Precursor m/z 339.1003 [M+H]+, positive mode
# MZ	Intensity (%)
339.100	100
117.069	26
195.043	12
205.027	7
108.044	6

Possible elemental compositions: C18H23ClS2 (+0.2 ppm), C17H15N4O2P (-0.7 ppm), C18H15ClN4O (-1.2 ppm); 47 CHNOPSFCl formulas within 5 ppm
So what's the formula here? C18H15ClN4O
Q: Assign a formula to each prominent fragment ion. 205.027 C9H6ClN4+; 195.043 C8H8ClN4+; 117.069 C9H9+
Molecular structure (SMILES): O=C(Nc1ccn(-c2ncccc2Cl)n1)C1CCc2ccccc21
MS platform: Orbitrap ID-X
Which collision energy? NCE 20%
